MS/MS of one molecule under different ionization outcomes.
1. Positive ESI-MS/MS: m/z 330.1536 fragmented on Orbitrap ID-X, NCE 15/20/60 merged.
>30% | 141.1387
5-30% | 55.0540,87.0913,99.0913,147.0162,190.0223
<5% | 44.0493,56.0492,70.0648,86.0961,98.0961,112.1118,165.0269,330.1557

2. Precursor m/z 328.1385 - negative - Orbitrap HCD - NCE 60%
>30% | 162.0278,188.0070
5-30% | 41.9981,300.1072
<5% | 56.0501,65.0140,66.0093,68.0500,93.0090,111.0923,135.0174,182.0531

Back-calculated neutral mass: 329.1463 from 330.1536 as [M+H]+, 329.1458 from 328.1385 as [M-H]-.
{"formula": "C14H18F3N5O", "fragments": "from the [M+H]+ precursor, 190.0223 C6H3F3N3O+, 141.1387 C8H17N2+, 99.0913 C5H11N2+, 87.0913 C4H11N2+, 55.0540 C4H7+", "smiles": "O=C(Nc1cc(C(F)(F)F)ncn1)N1CCN(C2CCC2)CC1"}
